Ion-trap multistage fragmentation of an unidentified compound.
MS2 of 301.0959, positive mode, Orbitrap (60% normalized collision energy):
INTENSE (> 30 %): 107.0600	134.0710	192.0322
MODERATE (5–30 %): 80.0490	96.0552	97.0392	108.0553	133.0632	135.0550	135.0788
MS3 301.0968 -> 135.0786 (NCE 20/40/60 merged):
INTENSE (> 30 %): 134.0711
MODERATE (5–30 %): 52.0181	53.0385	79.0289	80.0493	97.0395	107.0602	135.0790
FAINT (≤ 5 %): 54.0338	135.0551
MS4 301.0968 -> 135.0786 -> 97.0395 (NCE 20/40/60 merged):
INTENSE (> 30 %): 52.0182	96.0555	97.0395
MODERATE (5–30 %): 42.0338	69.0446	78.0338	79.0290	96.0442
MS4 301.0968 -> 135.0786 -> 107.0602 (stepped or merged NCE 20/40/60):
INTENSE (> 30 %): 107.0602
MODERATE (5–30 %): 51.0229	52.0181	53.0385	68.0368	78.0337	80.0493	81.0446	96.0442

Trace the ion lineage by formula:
C14H14ClN6+ -(C7H5ClN3)-> C7H9N3+ -(CH2N)-> C6H7N2+
1. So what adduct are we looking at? [M+H]+
2. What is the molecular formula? C14H13ClN6
3. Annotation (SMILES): CN(c1ncc(C#N)cc1Cl)C1CN(c2cnccn2)C1
